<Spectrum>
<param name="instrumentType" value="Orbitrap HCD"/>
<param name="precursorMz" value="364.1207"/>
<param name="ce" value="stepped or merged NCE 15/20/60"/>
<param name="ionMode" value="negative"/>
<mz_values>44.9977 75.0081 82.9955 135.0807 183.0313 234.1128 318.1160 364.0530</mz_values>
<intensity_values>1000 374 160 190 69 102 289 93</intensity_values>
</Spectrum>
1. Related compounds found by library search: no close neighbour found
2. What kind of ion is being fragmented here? [M+HCOO]-
3. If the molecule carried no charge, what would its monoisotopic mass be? 319.1242
4. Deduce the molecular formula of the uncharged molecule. C17H21NO3S
5. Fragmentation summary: 318.1160 C17H20NO3S-; 234.1128 C13H16NO3-; 135.0807 C9H11O-; 82.9955 C4H3S-
6. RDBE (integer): 8
7. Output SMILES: CC(C)c1ccc(OCC(=O)NCC(O)c2cccs2)cc1
